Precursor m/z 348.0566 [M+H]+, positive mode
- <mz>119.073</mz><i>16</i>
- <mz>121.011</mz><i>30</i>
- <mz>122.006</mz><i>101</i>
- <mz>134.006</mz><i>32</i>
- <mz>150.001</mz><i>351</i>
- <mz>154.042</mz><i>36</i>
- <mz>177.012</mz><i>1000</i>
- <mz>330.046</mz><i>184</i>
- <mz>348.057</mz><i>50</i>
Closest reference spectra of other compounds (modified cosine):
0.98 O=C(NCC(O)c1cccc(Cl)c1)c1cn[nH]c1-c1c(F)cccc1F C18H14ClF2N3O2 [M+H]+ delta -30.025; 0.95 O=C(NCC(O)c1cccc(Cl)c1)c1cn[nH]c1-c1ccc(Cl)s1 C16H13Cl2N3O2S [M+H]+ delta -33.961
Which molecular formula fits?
C16H14ClN3O2S
Main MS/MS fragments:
330.046 C16H13ClN3OS+, 177.012 C8H5N2OS+, 154.042 C8H9ClN+, 134.006 C7H4NS+
Propose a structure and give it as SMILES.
O=C(NCC(O)c1cccc(Cl)c1)c1cn[nH]c1-c1ccsc1
Instrument:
Orbitrap ID-X
Which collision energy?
NCE 15/20/30/60 merged
